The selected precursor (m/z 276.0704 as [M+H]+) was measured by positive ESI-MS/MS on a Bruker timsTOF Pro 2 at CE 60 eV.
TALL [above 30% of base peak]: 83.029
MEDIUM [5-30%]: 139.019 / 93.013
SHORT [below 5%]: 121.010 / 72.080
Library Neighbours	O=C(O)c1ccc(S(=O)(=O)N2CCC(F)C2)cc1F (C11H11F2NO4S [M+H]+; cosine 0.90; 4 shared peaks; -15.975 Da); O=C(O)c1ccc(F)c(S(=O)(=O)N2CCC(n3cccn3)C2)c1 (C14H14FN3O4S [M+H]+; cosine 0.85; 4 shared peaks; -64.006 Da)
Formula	C11H14FNO4S
Fragments	139.019 C7H4FO2+, 93.013 C6H2F+
Rdbe	5
Smiles	CCN(CC)S(=O)(=O)c1ccc(F)c(C(=O)O)c1
